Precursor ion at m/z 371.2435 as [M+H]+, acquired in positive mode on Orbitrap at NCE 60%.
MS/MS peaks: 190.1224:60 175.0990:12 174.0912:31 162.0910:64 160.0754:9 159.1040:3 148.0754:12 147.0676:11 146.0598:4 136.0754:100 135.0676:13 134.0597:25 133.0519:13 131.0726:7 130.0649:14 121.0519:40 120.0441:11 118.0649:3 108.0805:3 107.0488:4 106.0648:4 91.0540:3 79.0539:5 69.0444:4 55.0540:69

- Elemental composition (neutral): C21H30N4O2
- Which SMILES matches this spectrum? COc1ccccc1N1CCC(NC2CC(Cn3cccn3)CC2O)CC1
